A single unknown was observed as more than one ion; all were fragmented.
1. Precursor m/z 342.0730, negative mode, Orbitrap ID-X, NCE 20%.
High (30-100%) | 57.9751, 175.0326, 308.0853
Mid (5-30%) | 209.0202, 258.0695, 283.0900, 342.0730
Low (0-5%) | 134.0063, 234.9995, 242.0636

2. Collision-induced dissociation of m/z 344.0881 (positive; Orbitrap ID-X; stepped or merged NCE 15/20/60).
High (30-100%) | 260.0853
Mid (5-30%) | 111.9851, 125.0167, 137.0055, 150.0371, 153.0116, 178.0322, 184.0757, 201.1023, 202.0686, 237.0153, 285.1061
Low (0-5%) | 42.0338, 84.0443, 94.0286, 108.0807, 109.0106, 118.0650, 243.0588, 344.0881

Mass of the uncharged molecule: 343.0803 from 342.0730 as [M-H]-; 343.0808 from 344.0881 as [M+H]+.
formula	C17H17N3OS2
fragments	from the [M+H]+ precursor, 260.0853 C13H14N3OS+; 178.0322 C9H8NOS+; 153.0116 C6H5N2OS+; 150.0371 C8H8NS+; 125.0167 C5H5N2S+
smiles	CC1=C(C(=O)Nc2ccccc2C)C(c2cccs2)NC(=S)N1
